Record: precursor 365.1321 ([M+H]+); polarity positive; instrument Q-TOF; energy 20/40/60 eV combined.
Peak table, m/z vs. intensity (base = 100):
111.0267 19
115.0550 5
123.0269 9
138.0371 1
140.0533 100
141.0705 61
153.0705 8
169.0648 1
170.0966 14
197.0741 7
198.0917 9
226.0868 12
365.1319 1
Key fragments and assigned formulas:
141.0705 C11H9+; 140.0533 C7H10NS+; 111.0267 C6H7S+
m/z 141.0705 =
C11H9+
Deduce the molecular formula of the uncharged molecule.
C21H20N2O2S
How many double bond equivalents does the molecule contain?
13
Detected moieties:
amide; benzene ring; thiophene
Structural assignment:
c1(CC(=O)NCC(=O)N2CCc3sccc3C2)cccc2ccccc12
